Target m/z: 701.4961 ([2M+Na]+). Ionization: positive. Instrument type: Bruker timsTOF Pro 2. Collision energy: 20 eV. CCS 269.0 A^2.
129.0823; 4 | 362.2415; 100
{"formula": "C18H33N3O3"}
